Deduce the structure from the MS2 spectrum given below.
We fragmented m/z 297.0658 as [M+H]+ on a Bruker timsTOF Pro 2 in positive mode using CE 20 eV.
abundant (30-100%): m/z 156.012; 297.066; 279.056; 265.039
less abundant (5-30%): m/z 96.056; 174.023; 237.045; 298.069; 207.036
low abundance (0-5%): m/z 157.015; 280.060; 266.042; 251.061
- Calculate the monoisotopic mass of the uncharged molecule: 296.0579
- Determine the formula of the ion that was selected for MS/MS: C11H13N4O4S+
- Assign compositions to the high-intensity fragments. 279.056 C11H11N4O3S+, 265.039 C10H9N4O3S+, 237.045 C9H9N4O2S+, 207.036 C8H7N4OS+, 156.012 C6H6NO2S+, 96.056 C4H6N3+
- Calculated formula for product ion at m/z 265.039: C10H9N4O3S+
- Can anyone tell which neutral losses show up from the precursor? H2O (water) to 279.056; CH4O (methanol) to 265.039; C2H4O2 (acetic acid) to 237.045
- Predicted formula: C11H12N4O4S
- What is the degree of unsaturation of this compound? 8
- Moieties: carboxylic acid, amide, methoxy, pyrazole, thiazole
- Suggested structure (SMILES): COCc1nc(C(=O)Nc2ccn(CC(=O)O)n2)cs1
